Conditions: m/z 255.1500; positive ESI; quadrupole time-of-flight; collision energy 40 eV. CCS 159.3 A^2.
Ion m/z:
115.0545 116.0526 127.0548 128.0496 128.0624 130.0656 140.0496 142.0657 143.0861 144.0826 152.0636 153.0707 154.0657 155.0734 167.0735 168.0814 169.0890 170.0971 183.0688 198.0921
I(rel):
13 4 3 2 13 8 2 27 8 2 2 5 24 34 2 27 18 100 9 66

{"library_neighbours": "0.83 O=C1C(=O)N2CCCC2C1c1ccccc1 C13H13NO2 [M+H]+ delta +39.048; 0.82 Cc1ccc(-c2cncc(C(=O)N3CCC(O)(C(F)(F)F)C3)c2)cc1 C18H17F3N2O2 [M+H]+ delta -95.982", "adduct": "[M+H]+", "formula": "C16H18N2O", "precursor_ion": "C16H19N2O+", "fragments": "198.0921 C13H12NO+, 170.0971 C12H12N+, 168.0814 C12H10N+, 155.0734 C11H9N+, 142.0657 C10H8N+", "smiles": "CCc1nc2ccccc2c(C)c1C(=O)NC1CC1"}
